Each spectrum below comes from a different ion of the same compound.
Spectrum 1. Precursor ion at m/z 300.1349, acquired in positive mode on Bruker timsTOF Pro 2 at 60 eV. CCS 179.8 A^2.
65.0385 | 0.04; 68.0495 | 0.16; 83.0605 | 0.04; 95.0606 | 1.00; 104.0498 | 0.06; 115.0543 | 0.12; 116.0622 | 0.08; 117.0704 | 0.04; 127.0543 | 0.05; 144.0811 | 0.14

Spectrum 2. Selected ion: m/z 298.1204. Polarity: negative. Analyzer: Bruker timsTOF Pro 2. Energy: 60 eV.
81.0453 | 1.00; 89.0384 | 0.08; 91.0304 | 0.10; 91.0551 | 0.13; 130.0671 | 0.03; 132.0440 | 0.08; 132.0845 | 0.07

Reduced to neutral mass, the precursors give 299.1276 from 300.1349 as [M+H]+; 299.1277 from 298.1204 as [M-H]-.
1. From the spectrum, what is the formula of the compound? C16H17N3O3
2. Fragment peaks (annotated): from the [M-H]- precursor, 132.0440 C8H6NO-; 91.0551 C7H7-; 91.0304 C5H3N2-; 89.0384 C7H5-; 81.0453 C4H5N2-
3. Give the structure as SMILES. Cc1cnn(CC(=O)Nc2ccc(C3CC3C(=O)O)cc2)c1
